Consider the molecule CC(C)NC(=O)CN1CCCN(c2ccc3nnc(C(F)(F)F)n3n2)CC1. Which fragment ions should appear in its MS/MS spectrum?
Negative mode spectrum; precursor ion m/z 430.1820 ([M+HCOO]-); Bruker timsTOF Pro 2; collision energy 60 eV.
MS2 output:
m/z: 112.0005 132.0070 162.0277 175.0199 175.0259 186.0308 187.0232 189.0408 202.0347 299.1245
Relative: 4 2 6 4 19 3 100 6 25 8
annotation: - - - - - - [C6H2F3N4-] - [C6H3F3N5-] [C12H14F3N6-]
CCS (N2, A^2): 193.2
